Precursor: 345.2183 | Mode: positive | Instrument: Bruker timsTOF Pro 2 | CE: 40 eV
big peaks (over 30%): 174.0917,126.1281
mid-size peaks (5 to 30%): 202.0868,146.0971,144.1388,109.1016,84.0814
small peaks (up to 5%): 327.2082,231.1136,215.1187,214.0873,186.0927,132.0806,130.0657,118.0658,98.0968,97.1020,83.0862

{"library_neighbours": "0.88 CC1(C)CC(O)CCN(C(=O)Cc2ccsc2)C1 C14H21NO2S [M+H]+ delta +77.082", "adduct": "[M+H]+", "neutral_mass": "344.2100", "candidate_formulas": "C17H29FN2O4 (-0.3 ppm), C19H33ClO3 (-2.3 ppm), C20H28N2O3 (+3.0 ppm), C18H30F2N2S (+3.6 ppm), C17H30ClFN4 (-9.5 ppm); 26 CHNOPSFCl formulas within 10 ppm", "formula": "C20H28N2O3", "rdbe": "8", "groups": "amide, lactam, alcohol, benzene ring", "smiles": "CC1(C)CC(O)CCN(C(=O)Cc2cccc(N3CCCC3=O)c2)C1"}
